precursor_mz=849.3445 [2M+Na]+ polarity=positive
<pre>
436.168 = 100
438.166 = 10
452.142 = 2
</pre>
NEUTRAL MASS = 413.1773
FORMULA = C22H27N3O3S
INSTRUMENT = Bruker timsTOF Pro 2
COLLISION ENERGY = 40 eV
CCS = 279.4
